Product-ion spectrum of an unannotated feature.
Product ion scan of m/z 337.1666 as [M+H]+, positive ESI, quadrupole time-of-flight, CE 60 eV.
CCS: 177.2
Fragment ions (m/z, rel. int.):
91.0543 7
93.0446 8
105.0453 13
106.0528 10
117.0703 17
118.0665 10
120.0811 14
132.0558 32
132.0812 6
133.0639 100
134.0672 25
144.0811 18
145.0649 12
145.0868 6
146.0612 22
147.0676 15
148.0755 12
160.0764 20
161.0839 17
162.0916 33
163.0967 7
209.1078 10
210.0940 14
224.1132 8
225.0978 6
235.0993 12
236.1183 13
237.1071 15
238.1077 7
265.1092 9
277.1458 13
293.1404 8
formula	C19H20N4O2
smiles	COc1ccc(C)c2c1N(C(=O)c1ccc3nnc(C)n3c1)CCC2
